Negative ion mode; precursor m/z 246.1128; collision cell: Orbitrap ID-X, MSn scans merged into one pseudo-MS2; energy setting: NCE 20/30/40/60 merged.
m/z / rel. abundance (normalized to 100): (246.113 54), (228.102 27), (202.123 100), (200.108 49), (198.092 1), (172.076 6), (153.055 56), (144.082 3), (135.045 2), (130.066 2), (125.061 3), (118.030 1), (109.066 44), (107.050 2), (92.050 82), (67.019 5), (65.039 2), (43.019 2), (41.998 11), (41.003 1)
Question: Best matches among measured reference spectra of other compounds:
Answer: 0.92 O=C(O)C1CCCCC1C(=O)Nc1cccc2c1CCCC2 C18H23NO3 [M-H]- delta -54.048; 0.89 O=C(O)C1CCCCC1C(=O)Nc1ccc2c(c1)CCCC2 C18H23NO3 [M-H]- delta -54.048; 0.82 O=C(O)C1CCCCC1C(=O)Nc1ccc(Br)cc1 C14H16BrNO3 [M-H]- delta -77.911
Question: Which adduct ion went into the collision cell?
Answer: [M-H]-
Question: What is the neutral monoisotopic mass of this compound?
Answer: 247.1208
Question: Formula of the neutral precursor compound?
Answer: C14H17NO3
Question: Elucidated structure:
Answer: C1CCCC(C(=O)O)C1C(=O)Nc1ccccc1
